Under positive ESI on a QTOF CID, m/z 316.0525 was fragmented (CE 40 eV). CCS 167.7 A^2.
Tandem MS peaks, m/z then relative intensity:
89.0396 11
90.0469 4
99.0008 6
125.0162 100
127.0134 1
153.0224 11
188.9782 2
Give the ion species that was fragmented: [M+H]+. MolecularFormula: C12H14ClN3O3S. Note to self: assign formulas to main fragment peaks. 90.0469 C7H6+; 89.0396 C7H5+. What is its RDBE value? 7. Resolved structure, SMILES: Cc1ccc(Cl)c(S(=O)(=O)Nc2nnc(C(C)C)o2)c1. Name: 2-chloro-5-methyl-N-[5-(propan-2-yl)-1,3,4-oxadiazol-2-yl]benzene-1-sulfonamide.
